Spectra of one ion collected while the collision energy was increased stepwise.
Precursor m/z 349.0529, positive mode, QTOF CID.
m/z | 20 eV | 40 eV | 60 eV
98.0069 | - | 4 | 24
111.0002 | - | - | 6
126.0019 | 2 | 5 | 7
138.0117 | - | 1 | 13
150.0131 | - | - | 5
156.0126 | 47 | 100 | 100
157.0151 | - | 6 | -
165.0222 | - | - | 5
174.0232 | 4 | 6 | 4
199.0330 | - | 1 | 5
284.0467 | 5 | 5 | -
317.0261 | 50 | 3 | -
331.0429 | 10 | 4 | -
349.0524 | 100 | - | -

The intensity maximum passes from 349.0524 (C15H14ClN4O2S+) at low energy to 156.0126 (C6H6NO2S+) at high energy.
{"adduct": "[M+H]+", "fragments": "317.0261 C14H10ClN4OS+; 156.0126 C6H6NO2S+; 98.0069 C4H4NS+", "formula": "C15H13ClN4O2S", "smiles": "COCc1nc(C(=O)Nc2cnn(-c3ccccc3Cl)c2)cs1"}
